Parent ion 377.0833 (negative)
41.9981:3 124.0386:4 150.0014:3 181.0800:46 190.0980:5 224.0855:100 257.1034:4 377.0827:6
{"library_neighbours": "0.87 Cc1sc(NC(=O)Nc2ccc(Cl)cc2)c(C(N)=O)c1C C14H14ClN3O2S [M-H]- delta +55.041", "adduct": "[M-H]-", "neutral_mass": "378.0917", "formula": "C17H19ClN4O2S", "precursor_ion": "C17H18ClN4O2S-", "diagnostic_ions": "41.9981 = cyanate", "smiles": "CCN1CCc2c(sc(NC(=O)Nc3ccc(Cl)cc3)c2C(N)=O)C1", "name": "PROTO-1", "instrument": "Orbitrap ID-X", "collision_energy": "stepped or merged NCE 15/20/60"}
